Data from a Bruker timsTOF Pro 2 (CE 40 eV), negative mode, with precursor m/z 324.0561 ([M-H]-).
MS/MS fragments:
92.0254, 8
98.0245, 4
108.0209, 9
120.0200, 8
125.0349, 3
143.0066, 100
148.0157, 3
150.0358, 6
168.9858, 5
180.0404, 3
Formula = C14H13ClFN3O3
Smiles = n1(CC(=O)OC)cc(NC(=O)Cc2ccc(F)cc2Cl)cn1
